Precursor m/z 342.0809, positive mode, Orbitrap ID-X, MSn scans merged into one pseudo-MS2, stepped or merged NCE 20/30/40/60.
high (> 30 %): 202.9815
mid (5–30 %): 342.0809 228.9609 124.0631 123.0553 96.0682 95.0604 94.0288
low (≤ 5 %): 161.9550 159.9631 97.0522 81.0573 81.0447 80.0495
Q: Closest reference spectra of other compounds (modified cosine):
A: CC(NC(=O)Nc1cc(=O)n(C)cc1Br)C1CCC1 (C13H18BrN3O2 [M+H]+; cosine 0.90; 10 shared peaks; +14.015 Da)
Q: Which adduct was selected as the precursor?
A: [M+H]+
Q: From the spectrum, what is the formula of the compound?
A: C14H20BrN3O2
Q: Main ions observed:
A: 228.9609 C7H6BrN2O2+, 202.9815 C6H8BrN2O+, 124.0631 C6H8N2O+, 96.0682 C5H8N2+, 94.0288 C5H4NO+
Q: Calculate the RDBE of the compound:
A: 6
Q: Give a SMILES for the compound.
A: CC(C)C1(CNC(=O)Nc2cc(=O)n(C)cc2Br)CC1
